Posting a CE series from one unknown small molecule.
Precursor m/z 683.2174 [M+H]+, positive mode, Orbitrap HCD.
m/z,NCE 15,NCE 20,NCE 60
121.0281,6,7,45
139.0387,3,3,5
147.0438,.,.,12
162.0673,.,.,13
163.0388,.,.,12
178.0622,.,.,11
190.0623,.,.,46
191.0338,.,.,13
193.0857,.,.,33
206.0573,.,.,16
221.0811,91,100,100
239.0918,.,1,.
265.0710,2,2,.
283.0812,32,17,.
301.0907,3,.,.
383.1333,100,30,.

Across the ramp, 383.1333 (C18H23O9+) is the base peak at the low end and 221.0811 (C12H13O4+) at the high end.
fragments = 383.1333 C18H23O9+, 283.0812 C13H15O7+, 221.0811 C12H13O4+, 206.0573 C11H10O4+, 193.0857 C11H13O3+, 191.0338 C10H7O4+, 190.0623 C11H10O3+, 178.0622 C10H10O3+
formula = C31H38O17
class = Hydroxycinnamic acids and derivatives
smiles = COc1cc(C=CC(=O)OC2C(O)C(CO)OC2(CO)OC2OC(COC(=O)c3ccc(O)cc3)C(O)C(O)C2O)cc(OC)c1OC
name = Tenuifoliside A
main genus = Polygala
